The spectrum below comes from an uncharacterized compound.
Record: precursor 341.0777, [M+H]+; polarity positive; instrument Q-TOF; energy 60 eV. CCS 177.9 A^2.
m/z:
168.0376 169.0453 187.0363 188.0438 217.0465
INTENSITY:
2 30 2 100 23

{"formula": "C15H14F2N2O3S", "smiles": "O=S(N)(=O)CCNC(=O)c1ccc(-c2ccc(F)cc2)cc1F"}
